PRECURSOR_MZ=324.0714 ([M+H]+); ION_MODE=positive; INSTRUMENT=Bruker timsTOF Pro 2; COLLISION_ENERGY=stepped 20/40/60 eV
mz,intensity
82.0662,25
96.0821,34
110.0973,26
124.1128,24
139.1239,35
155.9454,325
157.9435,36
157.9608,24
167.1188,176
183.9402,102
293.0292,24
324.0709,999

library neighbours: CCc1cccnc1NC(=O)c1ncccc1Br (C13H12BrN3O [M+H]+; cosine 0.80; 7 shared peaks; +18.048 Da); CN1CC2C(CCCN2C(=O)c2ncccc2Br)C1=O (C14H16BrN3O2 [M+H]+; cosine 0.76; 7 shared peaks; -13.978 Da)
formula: C14H18BrN3O
fragments: 183.9402 C6H3BrNO+; 167.1188 C9H15N2O+; 155.9454 C5H3BrN+; 139.1239 C8H15N2+; 96.0821 C6H10N+
smiles: CN1CC2CCCN(C(=O)c3ncccc3Br)C2C1
